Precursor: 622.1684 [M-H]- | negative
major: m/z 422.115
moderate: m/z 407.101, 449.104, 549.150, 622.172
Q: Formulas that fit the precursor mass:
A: C29H27F2N7O5S (-0.9 ppm), C25H34F4N5O3PS2 (-3.2 ppm), C24H28ClF6N9S (-3.9 ppm), C40H27F2NO2S (+4.2 ppm); 423 CHNOPSFCl formulas within 5 ppm
Q: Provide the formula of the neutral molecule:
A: C29H27F2N7O5S
Q: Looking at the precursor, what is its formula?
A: C29H26F2N7O5S-
Q: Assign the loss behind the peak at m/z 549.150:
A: C2H3NO2
Q: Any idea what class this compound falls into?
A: Benzenoids > Benzene and substituted derivatives > N-phenylureas
Q: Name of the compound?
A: Relugolix
Q: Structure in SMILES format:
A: CONC(=O)Nc1ccc(-c2sc3c(c2CN(C)C)c(=O)n(-c2ccc(OC)nn2)c(=O)n3Cc2c(F)cccc2F)cc1
Q: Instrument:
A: Orbitrap ID-X
Q: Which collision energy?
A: NCE 20%
